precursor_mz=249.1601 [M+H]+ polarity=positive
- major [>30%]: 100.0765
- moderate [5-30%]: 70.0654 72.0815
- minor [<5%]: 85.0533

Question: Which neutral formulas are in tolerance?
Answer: C7H20N8S (-1.4 ppm), C14H20N2O2 (+1.4 ppm), C12H25O3P (-5.3 ppm), C13H25ClO2 (-6.0 ppm), C7H17FN8O (+7.6 ppm); 7 CHNOPSFCl formulas within 10 ppm
Question: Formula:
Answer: C14H20N2O2
Question: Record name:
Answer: N-(2,5-dimethylphenyl)-2-(morpholin-4-yl)acetamide
Question: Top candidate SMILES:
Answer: Cc1ccc(C)c(NC(=O)CN2CCOCC2)c1
Question: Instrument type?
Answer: Bruker timsTOF Pro 2
Question: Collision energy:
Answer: 60 eV
Question: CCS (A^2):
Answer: 160.8
